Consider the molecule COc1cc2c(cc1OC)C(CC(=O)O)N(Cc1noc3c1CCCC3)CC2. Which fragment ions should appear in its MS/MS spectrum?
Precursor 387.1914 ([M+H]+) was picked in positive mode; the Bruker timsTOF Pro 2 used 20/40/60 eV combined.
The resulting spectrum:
Strong [above 30% of base peak]: 327.171 | Medium [5-30%]: 136.076	190.087	205.110	387.192 | Weak [below 5%]: 165.096	177.088	192.102	311.140
Ion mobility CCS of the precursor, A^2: 197.4
